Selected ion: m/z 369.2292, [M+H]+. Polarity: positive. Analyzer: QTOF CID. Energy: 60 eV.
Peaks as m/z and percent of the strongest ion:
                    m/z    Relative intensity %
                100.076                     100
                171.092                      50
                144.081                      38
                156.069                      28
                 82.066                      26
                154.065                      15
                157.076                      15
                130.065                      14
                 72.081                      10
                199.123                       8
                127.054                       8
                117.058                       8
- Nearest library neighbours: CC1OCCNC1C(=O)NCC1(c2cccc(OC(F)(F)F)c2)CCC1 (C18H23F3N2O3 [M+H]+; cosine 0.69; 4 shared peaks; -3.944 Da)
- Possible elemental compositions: C18H37FO2S2 (+0.1 ppm), C18H29FN4O3 (-1.2 ppm), C21H28N4O2 (+1.9 ppm), C20H33ClN2O2 (-3.1 ppm); 41 CHNOPSFCl formulas within 10 ppm
- Suggest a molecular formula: C21H28N4O2
- SMILES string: CC1(C)Cc2c(cnn2-c2ccccc2)CN(C(=O)C2NCCOC2C)C1
